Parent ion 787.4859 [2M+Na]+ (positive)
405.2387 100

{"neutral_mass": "382.2481", "formula": "C21H30N6O", "instrument": "Bruker timsTOF Pro 2", "collision_energy": "stepped 20/40/60 eV", "ccs": "289.0"}
